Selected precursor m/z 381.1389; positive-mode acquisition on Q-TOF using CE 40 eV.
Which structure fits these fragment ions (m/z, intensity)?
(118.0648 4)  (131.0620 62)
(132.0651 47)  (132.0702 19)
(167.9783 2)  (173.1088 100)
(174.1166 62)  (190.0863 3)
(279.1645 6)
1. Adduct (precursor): [M+H]+
2. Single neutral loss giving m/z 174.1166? C9H7N2O2S
3. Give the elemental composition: C20H20N4O2S
4. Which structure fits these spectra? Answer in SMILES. c1(-n2cc(S(=O)(=O)N3CCN(C4CC4)c4ccccc43)cn2)ccccc1
5. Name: 1-cyclopropyl-4-[(1-phenyl-1H-pyrazol-4-yl)sulfonyl]-1,2,3,4-tetrahydroquinoxaline
